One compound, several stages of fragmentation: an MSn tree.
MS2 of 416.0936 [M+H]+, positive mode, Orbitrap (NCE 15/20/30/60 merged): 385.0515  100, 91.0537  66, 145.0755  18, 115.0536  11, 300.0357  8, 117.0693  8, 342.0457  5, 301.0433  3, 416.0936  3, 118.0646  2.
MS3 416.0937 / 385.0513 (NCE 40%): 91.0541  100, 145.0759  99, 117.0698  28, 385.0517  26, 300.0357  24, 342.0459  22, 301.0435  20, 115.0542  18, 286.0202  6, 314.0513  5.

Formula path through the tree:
C19H19ClN5O2S+, minus CH5N gives C18H14ClN4O2S+
What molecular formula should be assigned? C19H18ClN5O2S
Deduced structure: C(Sc1nnc(Cc2ccccc2)n1-c1ccc(Cl)cc1)C(=O)NC(=O)NC
